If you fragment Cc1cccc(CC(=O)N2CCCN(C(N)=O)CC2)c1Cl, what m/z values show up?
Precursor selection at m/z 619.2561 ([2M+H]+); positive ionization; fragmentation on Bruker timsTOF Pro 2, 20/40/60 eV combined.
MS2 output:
abundant | 127.087 [C6H11N2O+],310.132 [C15H21ClN3O2+]
less abundant | 101.108 [C5H13N2+],139.031 [C8H8Cl+],144.113 [C6H14N3O+],267.126 [C14H20ClN2O+],293.106 [C15H18ClN2O2+]
